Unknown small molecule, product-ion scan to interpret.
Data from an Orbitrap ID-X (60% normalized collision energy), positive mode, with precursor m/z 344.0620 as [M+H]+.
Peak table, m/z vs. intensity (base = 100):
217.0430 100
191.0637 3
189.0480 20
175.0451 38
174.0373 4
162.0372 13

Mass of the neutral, [M+H]+ basis: 344.0620 - 1.0073 = 343.0547 Da
Elemental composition C17H14ClN3OS (+0.3 ppm, RDBE 12), picked from 51 formulas within 5 ppm.
Peak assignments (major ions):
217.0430 C11H9N2OS+, loss of C6H6ClN
189.0480 C10H9N2S+, loss of C7H6ClNO
175.0451 C10H9NS+, loss of C7H6ClN2O
174.0373 C10H8NS+, loss of C7H7ClN2O
162.0372 C9H8NS+, loss of C8H7ClN2O
Each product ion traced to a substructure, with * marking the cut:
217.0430 *C(=O)NCc1ccnc(-c2cccs2)c1
189.0480 *NCc1ccnc(-c2cccs2)c1
175.0451 *Cc1ccnc(-c2cccs2)c1
174.0373 *Cc1ccnc(-c2cccs2)c1
The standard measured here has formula C17H14ClN3OS and structure c1ccc(Cl)c(NC(=O)NCc2ccnc(-c3cccs3)c2)c1.
